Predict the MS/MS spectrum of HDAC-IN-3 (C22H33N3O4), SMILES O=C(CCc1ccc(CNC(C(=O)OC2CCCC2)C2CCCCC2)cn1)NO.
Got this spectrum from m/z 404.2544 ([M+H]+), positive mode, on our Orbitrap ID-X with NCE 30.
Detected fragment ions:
371.235  4 (C22H31N2O3+)
318.185  2
303.172  8 (C17H23N2O3+)
163.087  21 (C9H11N2O+)
161.071  10 (C9H9N2O+)
156.102  3 (C8H14NO2+)
148.076  100 (C9H10NO+)
146.060  7 (C9H8NO+)
